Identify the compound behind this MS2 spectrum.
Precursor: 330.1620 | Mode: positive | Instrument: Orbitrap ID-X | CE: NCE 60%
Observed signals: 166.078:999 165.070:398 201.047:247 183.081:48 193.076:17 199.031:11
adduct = [M+H]+
neutral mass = 329.1546
precursor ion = C20H25ClNO+
fragments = 201.047 C13H10Cl+, 183.081 C13H11O+, 166.078 C13H10+, 165.070 C13H9+
formula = C20H24ClNO
rdbe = 9
class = Benzene and substituted derivatives / Diphenylmethanes
groups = tertiary amine, benzene ring, piperidine, aryl chloride
name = cloperastine
smiles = Clc1ccc(C(OCCN2CCCCC2)c2ccccc2)cc1
